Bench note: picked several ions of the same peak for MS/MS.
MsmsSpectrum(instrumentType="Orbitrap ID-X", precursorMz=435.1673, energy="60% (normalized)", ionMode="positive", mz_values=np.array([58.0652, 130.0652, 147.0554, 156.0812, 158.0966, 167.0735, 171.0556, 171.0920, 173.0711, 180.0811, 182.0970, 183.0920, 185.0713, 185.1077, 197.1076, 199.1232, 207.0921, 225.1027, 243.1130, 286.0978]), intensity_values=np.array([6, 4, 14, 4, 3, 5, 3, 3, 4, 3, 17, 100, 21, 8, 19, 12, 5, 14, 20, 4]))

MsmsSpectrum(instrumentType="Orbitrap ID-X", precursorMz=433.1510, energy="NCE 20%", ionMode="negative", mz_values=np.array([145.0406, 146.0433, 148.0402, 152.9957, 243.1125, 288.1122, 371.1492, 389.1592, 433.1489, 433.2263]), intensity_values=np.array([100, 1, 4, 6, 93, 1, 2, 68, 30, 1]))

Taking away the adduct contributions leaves 434.1600 from 435.1673 as [M+H]+, 434.1583 from 433.1510 as [M-H]-.
Molecular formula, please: C23H22N4O5
Annotate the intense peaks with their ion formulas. from the [M+H]+ precursor, 243.1130 C14H15N2O2+, 197.1076 C13H13N2+, 185.0713 C11H9N2O+, 183.0920 C12H11N2+, 182.0970 C13H12N+
Any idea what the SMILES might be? CC1(C)NC2N(C1=O)c1ccccc1C2(O)CC(C(=O)O)n1cnc2ccccc2c1=O
Which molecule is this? Tryptoquivaline Q
